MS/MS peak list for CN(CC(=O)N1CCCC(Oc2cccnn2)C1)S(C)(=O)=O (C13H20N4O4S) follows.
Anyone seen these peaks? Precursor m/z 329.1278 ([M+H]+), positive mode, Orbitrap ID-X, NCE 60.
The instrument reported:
BIG PEAKS | 44.0493 [C2H6N+]; 84.0803 [C5H10N+]; 122.0265 [C3H8NO2S+]
MID-SIZE PEAKS | 112.0752 [C6H10NO+]
SMALL PEAKS | 67.0538 [C5H7+]; 154.1096 [C8H14N2O+]; 162.0579
